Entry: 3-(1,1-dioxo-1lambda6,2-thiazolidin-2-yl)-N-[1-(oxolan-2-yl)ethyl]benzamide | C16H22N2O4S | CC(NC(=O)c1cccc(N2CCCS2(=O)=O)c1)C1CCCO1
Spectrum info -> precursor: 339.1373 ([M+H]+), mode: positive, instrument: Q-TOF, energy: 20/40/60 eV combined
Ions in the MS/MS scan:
m/z:224.0379, intensity:1.00 / m/z:339.1376, intensity:0.84 / m/z:104.0499, intensity:0.34 / m/z:196.0432, intensity:0.15 / m/z:117.0577, intensity:0.13 / m/z:241.0643, intensity:0.12 / m/z:99.0808, intensity:0.11 / m/z:132.0811, intensity:0.09 / m/z:105.0703, intensity:0.09 / m/z:226.0352, intensity:0.07 / m/z:77.0385, intensity:0.07 / m/z:132.0447, intensity:0.06 / m/z:106.0668, intensity:0.06 / m/z:131.0728, intensity:0.05 / m/z:130.0656, intensity:0.04 / m/z:79.0542, intensity:0.04
Collision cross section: 177.9
